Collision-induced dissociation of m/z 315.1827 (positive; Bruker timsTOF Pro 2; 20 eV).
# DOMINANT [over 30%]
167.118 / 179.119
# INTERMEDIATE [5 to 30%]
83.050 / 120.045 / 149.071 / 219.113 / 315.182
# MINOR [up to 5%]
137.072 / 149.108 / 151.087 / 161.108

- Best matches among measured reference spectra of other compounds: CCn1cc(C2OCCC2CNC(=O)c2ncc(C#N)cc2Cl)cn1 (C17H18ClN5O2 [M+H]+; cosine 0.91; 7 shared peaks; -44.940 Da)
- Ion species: [M+H]+
- What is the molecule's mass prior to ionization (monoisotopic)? 314.1743
- So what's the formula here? C17H22N4O2
- Label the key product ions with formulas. 219.113 C12H15N2O2+; 179.119 C10H15N2O+; 167.118 C9H15N2O+; 149.071 C8H9N2O+; 120.045 C7H6NO+; 83.050 C5H7O+
- Degrees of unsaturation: 9
- Putative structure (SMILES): CCn1cc(C2OCCC2CNC(=O)c2cccnc2C)cn1
